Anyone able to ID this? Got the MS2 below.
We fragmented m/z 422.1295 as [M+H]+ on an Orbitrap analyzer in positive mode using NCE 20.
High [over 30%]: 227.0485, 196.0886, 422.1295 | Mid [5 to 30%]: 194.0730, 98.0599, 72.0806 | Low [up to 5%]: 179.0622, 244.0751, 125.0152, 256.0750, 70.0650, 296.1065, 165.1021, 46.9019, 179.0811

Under [M+H]+, neutral M equals 422.1295 - 1.0073 = 421.1222 Da.
Accurate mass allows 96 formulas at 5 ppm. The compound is C20H24ClN3O3S (-1.1 ppm, 10 rings plus double bonds).
Candidate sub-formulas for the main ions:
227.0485 C9H11N2O3S+, loss of C11H14ClN
196.0886 C11H15ClN+, loss of C9H10N2O3S
194.0730 C11H13ClN+, loss of C9H12N2O3S
98.0599 C5H8NO+, loss of C15H17ClN2O2S
72.0806 C4H10N+, loss of C16H15ClN2O3S
Result: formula C20H24ClN3O3S, SMILES O=C(c1cc(S(=O)(=O)N2CCCC2Cc2ccccc2Cl)c[nH]1)N1CCCC1
